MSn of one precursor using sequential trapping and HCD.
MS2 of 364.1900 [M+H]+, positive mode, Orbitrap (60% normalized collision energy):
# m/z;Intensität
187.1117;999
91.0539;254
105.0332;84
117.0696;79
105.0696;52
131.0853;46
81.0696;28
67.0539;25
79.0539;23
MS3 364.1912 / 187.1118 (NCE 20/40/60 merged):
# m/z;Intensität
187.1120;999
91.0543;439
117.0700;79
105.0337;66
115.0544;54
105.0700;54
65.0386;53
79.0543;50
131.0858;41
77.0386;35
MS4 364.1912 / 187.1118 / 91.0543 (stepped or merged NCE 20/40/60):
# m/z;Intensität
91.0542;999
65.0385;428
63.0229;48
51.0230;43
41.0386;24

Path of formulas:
C23H26NO3+, minus C10H11NO2 gives C13H15O+, minus C6H8O gives C7H7+
Proposed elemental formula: C23H25NO3. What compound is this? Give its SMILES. Cc1ccc2c(c1)C(O)(CC(=O)c1ccc(C3CCCCC3)cc1)C(=O)N2. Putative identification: 3-[2-(4-cyclohexylphenyl)-2-oxoethyl]-3-hydroxy-5-methyl-1,3-dihydro-2H-indol-2-one.
